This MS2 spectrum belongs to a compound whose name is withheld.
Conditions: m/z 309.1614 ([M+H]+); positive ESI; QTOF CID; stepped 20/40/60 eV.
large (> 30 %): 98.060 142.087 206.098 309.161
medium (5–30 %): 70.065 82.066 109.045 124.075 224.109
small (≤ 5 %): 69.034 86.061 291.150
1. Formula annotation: C16H21FN2O3
2. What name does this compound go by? 1-[3-(9-fluoro-2,3,4,5-tetrahydro-1,4-benzoxazepin-4-yl)-2-hydroxypropyl]pyrrolidin-2-one
3. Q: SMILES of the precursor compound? O=C1CCCN1CC(O)CN1CCOc2c(F)cccc2C1
